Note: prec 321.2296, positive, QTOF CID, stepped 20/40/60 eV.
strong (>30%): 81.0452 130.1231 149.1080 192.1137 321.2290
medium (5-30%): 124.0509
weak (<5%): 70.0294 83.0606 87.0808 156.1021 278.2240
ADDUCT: [M+H]+
FORMULA: C17H28N4O2
SMILES: CCC1(C)CN(C(=O)NCc2ccn(C3CCCC3)n2)CCO1
